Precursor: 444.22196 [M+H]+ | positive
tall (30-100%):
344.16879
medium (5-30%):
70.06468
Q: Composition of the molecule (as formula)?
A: C20H28F3N5O3
Q: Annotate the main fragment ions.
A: 344.16879 C15H21F3N5O+; 70.06468 C4H8N+
Q: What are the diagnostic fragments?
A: 70.06468 = pyrrolinium (proline/pyrrolidine immonium)
Q: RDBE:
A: 8
Q: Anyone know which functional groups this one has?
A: amide; carbamate; piperazine; pyrrolidine; pyrimidine; trifluoromethyl
Q: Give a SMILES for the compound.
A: Cc1nc(N2CCN(C(=O)C3CCCN3C(=O)OC(C)(C)C)CC2)cc(C(F)(F)F)n1
Q: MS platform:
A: Orbitrap ID-X
Q: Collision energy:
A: NCE 20
